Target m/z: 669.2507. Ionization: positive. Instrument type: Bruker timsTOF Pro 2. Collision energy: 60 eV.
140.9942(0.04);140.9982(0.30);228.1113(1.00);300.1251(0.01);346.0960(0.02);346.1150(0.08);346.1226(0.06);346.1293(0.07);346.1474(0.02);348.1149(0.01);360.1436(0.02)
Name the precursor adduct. [2M+Na]+. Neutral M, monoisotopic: 323.1304. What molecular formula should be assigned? C15H21N3O3S. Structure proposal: C(=O)(Nc1cc(C2CC2)nn1C1CCS(=O)(=O)C1)C1CCC1.
